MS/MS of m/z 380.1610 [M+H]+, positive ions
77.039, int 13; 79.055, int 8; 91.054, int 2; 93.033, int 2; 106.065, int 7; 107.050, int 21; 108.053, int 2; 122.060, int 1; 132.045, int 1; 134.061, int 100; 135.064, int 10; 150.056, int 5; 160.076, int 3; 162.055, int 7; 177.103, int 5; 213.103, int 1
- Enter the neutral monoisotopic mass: 379.1532
- Which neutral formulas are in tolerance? C21H21N3O4 (+1.4 ppm), C22H17N7 (-2.2 ppm), C13H25F4N3O3S (-4.1 ppm), C16H21F4N3O3 (+4.8 ppm); 94 CHNOPSFCl formulas within 10 ppm
- What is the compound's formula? C21H21N3O4
- Fragment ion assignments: 177.103 C10H13N2O+, 162.055 C9H8NO2+, 150.056 C8H8NO2+, 134.061 C8H8NO+, 107.050 C7H7O+, 106.065 C7H8N+, 79.055 C6H7+, 77.039 C6H5+
- Give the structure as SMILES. C1CCC(=O)N1c1cccc(NC(=O)CCN2C(=O)COc3ccccc32)c1
- MS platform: Bruker timsTOF Pro 2
- Which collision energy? 60 eV
- CCS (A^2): 185.9
